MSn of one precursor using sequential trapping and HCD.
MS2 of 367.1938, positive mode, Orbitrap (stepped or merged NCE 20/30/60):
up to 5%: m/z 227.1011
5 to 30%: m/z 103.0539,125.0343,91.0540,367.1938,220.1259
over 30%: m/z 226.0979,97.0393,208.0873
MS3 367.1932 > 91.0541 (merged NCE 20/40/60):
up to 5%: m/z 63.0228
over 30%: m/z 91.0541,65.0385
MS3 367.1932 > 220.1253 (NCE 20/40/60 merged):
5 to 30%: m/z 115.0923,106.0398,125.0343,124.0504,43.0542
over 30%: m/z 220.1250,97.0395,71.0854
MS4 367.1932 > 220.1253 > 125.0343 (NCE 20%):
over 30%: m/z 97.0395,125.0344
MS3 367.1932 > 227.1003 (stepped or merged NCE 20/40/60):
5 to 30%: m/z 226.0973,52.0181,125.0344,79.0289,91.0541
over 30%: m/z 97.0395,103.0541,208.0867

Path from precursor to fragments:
C19H24BN4O3+ -(C12H17BN4O3)-> C7H7+
C19H24BN4O3+ -(C7H12N2O)-> C12H12BN2O2+
adduct	[M+H-H2O]+
formula	C19H25BN4O4
class	Carboxylic acids and derivatives / Amino acids, peptides, and analogues
name	Bortezomib
smiles	CC(C)CC(NC(=O)C(Cc1ccccc1)NC(=O)c1cnccn1)B(O)O
